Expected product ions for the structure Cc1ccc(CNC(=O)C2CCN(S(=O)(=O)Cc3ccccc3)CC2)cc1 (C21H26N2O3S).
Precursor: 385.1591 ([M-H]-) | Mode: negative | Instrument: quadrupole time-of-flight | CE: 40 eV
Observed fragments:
strong (>30%): 170.028 [C7H8NO2S-] 231.151 [C14H19N2O-]
medium (5-30%): 78.973 [HNO2S-] 229.134 [C14H17N2O-]
weak (<5%): 118.065 [C8H8N-] 202.124 [C13H16NO-]
Ion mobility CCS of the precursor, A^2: 192.4
